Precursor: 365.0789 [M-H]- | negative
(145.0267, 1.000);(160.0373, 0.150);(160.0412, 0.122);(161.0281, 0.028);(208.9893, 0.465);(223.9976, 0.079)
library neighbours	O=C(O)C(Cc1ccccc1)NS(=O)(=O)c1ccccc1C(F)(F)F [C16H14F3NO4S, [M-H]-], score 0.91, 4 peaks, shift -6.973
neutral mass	366.0861
formula	C14H17F3N2O4S
smiles	O=C(O)CCN1CCN(S(=O)(=O)c2cccc(C(F)(F)F)c2)CC1
name	3-{4-[3-(trifluoromethyl)benzenesulfonyl]piperazin-1-yl}propanoic acid
instrument	Bruker timsTOF Pro 2
collision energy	60 eV
ccs	182.8
